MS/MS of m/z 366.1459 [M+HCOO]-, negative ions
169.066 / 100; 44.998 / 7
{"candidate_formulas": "C19H19N3O2 (-0.1 ppm), C10H21FN7O2P (-0.4 ppm), C12H24F4NO2P (-1.2 ppm), C13H24ClF4NO (-1.7 ppm), C16H20FN3O3 (-3.7 ppm); 17 CHNOPSFCl formulas within 5 ppm", "formula": "C19H19N3O2", "fragments": "169.066 C12H9O-", "smiles": "Cc1cc(C(=O)NCCOc2ccccc2-c2ccccc2)n[nH]1", "instrument": "Orbitrap ID-X", "collision_energy": "60% (normalized)"}
